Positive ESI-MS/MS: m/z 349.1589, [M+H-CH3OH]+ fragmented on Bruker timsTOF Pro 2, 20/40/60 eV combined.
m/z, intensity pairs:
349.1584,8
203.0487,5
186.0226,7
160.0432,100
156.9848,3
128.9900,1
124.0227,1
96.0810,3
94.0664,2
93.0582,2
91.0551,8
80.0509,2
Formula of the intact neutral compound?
C19H28N2O4S
Functional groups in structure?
methoxy; urea; benzene ring; pyrrolidine
SMILES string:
CCC(CCc1ccccc1)NC(=O)N1CC2C(OC)CS(=O)(=O)C2C1
